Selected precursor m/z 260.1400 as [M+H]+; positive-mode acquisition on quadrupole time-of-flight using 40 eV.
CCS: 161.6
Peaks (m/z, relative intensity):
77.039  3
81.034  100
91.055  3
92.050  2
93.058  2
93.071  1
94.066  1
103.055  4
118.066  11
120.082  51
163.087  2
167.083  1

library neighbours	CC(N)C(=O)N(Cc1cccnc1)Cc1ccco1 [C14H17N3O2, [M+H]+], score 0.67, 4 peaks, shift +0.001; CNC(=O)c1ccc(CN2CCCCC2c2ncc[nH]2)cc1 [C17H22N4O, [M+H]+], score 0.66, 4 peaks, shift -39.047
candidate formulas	C6H19ClFN7O (+1.4 ppm), C14H17N3O2 (+2.5 ppm), C13H22ClNO2 (-4.6 ppm), C9H18ClN7 (+5.8 ppm), C9H17F4N3O (+7.5 ppm); 12 CHNOPSFCl formulas within 10 ppm
formula	C14H17N3O2
precursor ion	C14H18N3O2+
fragments	120.082 C8H10N+, 118.066 C8H8N+, 103.055 C8H7+, 81.034 C5H5O+
groups	aniline nitrogen; urea; benzene ring; furan
smiles	O=C(NCCNc1ccccc1)NCc1ccco1
